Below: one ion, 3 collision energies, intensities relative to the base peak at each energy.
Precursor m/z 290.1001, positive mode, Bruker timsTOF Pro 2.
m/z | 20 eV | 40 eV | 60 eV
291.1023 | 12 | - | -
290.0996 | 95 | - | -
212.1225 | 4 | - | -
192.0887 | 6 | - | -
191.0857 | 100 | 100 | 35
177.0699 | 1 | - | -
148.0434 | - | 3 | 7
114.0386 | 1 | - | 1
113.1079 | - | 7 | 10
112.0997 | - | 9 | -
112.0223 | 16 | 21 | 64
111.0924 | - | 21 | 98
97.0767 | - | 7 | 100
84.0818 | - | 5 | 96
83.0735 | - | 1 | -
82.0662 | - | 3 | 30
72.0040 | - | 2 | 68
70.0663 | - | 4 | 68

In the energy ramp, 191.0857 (C7H15N2O2S+) starts as the base peak and 97.0767 (C5H9N2+) ends as it.
adduct	[M+H]+
formula	C11H19N3O2S2
smiles	Cc1csc(CN2CCN(S(C)(=O)=O)C(C)C2)n1
name	(2S)-1-methanesulfonyl-2-methyl-4-[(4-methyl-1,3-thiazol-2-yl)methyl]piperazine
